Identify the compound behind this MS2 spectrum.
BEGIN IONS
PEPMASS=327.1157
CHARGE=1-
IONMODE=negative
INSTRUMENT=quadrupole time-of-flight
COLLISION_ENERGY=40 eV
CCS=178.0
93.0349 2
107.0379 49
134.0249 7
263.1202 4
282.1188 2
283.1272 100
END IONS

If [M-H]- is correct, the neutral compound is 327.1157 + 1.0073 = 328.1230 Da.
Taking C15H18F2N2O4 from the 59 candidates at 10 ppm (-1.5 ppm error, RDBE 7).
Explaining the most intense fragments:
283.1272 C14H17F2N2O2-, loss of carbon dioxide (CO2)
263.1202 C14H16FN2O2-, loss of CHFO2
134.0249 C7H4NO2-, loss of C8H13F2NO2
107.0379 C6H5NO-, loss of C9H12F2NO3
Annotated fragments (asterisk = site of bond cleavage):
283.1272 *c1cc(NC(=O)C2CCN(CC(F)F)CC2)ccc1O
107.0379 *Nc1ccc(O)c(*)c1
It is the C15H18F2N2O4 compound drawn as O=C(O)c1cc(NC(=O)C2CCN(CC(F)F)CC2)ccc1O.
